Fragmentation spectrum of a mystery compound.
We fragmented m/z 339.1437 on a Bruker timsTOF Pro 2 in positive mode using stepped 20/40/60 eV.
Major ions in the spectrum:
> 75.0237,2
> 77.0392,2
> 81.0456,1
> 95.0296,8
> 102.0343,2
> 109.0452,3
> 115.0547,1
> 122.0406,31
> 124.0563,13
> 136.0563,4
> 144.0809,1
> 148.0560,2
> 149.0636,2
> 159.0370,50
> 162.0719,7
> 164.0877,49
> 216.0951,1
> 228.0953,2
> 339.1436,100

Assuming [M+H]+, what neutral mass results? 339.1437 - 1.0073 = 338.1364 Da.
Searched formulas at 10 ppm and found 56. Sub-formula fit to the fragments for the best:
C11H15FN10O2 +0.2 ppm, 100%
C16H17F3N4O +2.9 ppm, 100%
C19H16F2N4 +6.3 ppm, 100%
Coverage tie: C16H17F3N4O and C19H16F2N4. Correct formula C16H17F3N4O, mass error +2.9 ppm, RDBE 9.
Major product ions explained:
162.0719 C10H9FN+, loss of C6H9F2N3O
159.0370 C6H5F2N2O+, loss of C10H13FN2
122.0406 C7H5FN+, loss of C9H13F2N3O
95.0296 C6H4F+, loss of C10H14F2N4O
Final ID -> c1(N2CCC(NC(=O)c3cc(C(F)F)n(C)n3)C2)ccccc1F | C16H17F3N4O
